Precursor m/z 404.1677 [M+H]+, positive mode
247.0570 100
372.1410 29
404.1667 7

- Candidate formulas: C22H23F2NO4 (+2.3 ppm), C18H22FN7OS (+3.4 ppm), C22H21N5O3 (-10.0 ppm); 116 CHNOPSFCl formulas within 10 ppm
- What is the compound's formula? C22H23F2NO4
- Main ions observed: 372.1410 C21H20F2NO3+, 247.0570 C14H9F2O2+
- Annotated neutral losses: CH4O (methanol) to 372.1410
- Suggested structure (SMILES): c1(F)cc(-c2ccc(OC)cc2F)ccc1C(=O)N(CC(C)C(=O)OC)C1CC1
- Proposed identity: methyl 3-(N-cyclopropyl-1-{2',3-difluoro-4'-methoxy-[1,1'-biphenyl]-4-yl}formamido)-2-methylpropanoate
- Which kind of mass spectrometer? Bruker timsTOF Pro 2
- Which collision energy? 20 eV
- Collision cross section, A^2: 196.6
